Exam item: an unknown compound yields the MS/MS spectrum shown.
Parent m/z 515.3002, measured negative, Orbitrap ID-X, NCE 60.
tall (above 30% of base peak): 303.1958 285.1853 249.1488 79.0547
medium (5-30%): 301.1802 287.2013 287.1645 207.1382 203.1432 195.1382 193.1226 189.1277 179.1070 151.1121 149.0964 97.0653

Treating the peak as [M-H]- leaves a neutral of 515.3002 + 1.0073 = 516.3075 Da.
Candidates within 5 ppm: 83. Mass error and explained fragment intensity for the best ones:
C31H45FO3S +0.3 ppm, 100%
C24H45N4O6P -0.4 ppm, 100%
C23H41FN6O6 +0.6 ppm, 100%
C28H43F3O5 +2.4 ppm, 100%
C30H44O7 -2.4 ppm, 100%
Equal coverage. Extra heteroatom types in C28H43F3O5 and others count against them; C30H44O7 stands (-2.4 ppm, RDBE 9).
Fragment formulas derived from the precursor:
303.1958 C19H27O3-, loss of C11H16O4
287.2013 C19H27O2-, loss of C11H16O5
285.1853 C19H25O2-, loss of C11H18O5
249.1488 C15H21O3-, loss of C15H22O4
195.1382 C12H19O2-, loss of C18H24O5
149.0964 C10H13O-, loss of C20H30O6
79.0547 C6H7-, loss of C24H36O7
Portions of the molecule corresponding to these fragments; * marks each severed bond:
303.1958 *C1(C)CC(=O)C2=C(C(O)CC3C2(C)CCC(O)C3(C)C)C1(*)C
249.1488 *CC(=O)C1=C(*)C(O)CC2C1(C)CCC(O)C2(C)C
Hit: Ganoderic acid B, C30H44O7, CC(CC(=O)CC(C)C1CC(=O)C2(C)C3=C(C(=O)CC12C)C1(C)CCC(O)C(C)(C)C1CC3O)C(=O)O
Stereochemistry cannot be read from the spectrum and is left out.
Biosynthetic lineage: Terpenoids > Triterpenoids
